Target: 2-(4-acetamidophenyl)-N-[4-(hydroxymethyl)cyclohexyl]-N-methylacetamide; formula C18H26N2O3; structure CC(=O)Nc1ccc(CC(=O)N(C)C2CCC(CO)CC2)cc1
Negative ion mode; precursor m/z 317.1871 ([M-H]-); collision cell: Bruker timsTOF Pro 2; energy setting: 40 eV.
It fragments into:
m/z | 104.0496 | 106.0661 | 132.0446 | 147.0693 | 148.0762 | 163.0880 | 174.0583 | 315.1714
rel_int | 9 | 8 | 100 | 99 | 74 | 31 | 25 | 7
